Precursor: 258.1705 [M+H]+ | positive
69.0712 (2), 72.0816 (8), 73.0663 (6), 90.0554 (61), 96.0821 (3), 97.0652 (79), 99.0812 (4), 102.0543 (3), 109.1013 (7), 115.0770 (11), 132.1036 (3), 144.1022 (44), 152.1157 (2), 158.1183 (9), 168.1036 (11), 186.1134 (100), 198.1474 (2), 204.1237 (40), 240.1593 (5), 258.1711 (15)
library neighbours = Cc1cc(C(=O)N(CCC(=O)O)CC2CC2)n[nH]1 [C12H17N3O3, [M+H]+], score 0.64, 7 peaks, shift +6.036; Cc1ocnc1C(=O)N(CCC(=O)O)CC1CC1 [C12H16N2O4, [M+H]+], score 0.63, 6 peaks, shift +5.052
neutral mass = 257.1627
formula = C13H23NO4
smiles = O(CC1CC1)C(C)C(=O)NC(C)(CC)CC(=O)O
instrument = Bruker timsTOF Pro 2
collision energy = 20 eV
ccs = 157.5
